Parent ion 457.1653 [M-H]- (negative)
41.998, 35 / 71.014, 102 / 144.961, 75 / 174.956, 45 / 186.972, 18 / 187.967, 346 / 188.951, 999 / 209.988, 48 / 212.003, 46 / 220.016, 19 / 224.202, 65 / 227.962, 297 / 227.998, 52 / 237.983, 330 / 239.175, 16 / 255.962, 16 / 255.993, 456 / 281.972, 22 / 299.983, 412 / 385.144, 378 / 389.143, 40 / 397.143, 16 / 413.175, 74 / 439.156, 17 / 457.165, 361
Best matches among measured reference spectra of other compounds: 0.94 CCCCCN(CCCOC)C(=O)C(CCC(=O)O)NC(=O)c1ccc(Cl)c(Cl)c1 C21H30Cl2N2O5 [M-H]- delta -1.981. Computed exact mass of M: 458.1739. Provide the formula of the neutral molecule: C22H32Cl2N2O4. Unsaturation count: 7. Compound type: Amino acids, peptides, and analogues. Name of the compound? Lorglumide. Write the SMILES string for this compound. CCCCCN(CCCCC)C(=O)C(CCC(=O)O)NC(=O)c1ccc(Cl)c(Cl)c1. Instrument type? Orbitrap ID-X. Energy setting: NCE 30%.
